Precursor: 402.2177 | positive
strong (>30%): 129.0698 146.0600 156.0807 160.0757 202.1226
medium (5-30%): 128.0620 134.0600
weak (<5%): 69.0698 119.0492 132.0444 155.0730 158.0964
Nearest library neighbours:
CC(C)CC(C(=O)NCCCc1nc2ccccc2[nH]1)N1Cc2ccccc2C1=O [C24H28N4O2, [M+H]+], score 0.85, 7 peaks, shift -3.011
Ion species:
[M+H]+
Calculate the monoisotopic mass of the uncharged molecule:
401.2103
Anyone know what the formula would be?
C25H27N3O2
Give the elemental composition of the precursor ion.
C25H28N3O2+
Structure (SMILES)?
c1cccc2[nH]c3c(c12)CN(C(=O)C(CC(C)C)N1Cc2ccccc2C1=O)CC3
Which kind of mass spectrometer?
Orbitrap ID-X
Which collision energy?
NCE 60
